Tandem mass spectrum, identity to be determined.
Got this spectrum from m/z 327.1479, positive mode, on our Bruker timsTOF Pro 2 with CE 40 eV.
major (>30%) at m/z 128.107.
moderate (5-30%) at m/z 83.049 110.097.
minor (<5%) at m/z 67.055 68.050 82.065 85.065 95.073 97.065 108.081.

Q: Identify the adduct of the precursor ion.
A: [M+H]+
Q: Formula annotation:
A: C16H23ClN2O3
Q: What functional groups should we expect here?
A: amide, alcohol, methoxy, tertiary amine, benzene ring, piperidine, aryl chloride
Q: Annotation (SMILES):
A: COc1cc(Cl)c(C)cc1NC(=O)CN1CCC(CO)CC1
